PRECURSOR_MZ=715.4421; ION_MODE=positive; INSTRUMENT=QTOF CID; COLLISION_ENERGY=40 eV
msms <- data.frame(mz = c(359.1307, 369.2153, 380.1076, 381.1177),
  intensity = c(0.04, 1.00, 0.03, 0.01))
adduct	[2M+Na]+
formula	C20H30N2O3
fragments	369.2153 C20H30N2NaO3+
